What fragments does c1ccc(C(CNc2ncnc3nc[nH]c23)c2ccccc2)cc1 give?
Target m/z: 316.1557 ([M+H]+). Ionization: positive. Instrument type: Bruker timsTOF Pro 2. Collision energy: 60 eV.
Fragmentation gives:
tall: [77.039 [C6H5+], 103.055 [C8H7+], 165.071 [C13H9+]]
medium: [93.032, 115.055, 119.036 [C5H3N4+], 120.044 [C5H4N4+], 136.062 [C5H6N5+], 141.071, 148.063 [C6H6N5+], 153.071, 178.078 [C14H10+], 179.085 [C14H11+]]
short: [102.047 [C8H6+], 125.016, 152.062]
CCS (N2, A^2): 174.7
